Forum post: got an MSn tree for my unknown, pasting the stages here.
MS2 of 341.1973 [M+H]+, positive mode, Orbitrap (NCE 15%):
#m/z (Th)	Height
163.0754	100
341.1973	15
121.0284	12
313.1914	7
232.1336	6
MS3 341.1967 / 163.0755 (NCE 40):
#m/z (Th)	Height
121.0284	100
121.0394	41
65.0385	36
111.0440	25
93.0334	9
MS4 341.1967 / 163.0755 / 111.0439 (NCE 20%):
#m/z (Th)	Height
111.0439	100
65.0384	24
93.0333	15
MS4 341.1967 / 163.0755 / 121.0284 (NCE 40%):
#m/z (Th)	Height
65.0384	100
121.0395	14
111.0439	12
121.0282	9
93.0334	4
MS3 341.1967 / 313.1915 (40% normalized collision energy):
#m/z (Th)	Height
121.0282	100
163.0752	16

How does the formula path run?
C19H25N4O2+, minus C9H14N4 gives C10H11O2+, minus C4H4 gives C6H7O2+
C19H25N4O2+, minus C9H14N4 gives C10H11O2+, minus C3H6 gives C7H5O2+
C19H25N4O2+, minus N2 gives C19H25N2O2+
Which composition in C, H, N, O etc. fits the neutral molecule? C19H24N4O2
Best-matching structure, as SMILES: C1C(n2cc(C3CC3)nn2)CCN1C(=O)c1ccc(OC(C)C)cc1
